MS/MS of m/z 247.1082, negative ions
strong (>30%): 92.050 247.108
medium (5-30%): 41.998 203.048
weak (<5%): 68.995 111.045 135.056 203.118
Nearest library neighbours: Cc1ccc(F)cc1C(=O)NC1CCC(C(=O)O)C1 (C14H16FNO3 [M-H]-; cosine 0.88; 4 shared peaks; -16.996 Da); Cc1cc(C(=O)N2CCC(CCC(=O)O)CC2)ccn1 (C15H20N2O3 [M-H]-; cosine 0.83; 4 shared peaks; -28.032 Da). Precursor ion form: [M-H]-. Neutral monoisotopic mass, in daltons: 248.1161. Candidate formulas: C8H17ClN6O (+1.0 ppm), C7H17N6O2P (+1.7 ppm), C13H16N2O3 (-2.5 ppm); 6 CHNOPSFCl formulas within 5 ppm. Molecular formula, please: C13H16N2O3. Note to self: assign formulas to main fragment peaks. 135.056 C7H7N2O-; 92.050 C6H6N-; 41.998 CNO-. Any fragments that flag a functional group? 41.998 = cyanate. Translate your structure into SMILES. Cc1ccc(C(=O)NC2CCC(C(=O)O)C2)cn1. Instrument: Orbitrap ID-X, MSn scans merged into one pseudo-MS2. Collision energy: stepped or merged NCE 20/40/45/60.
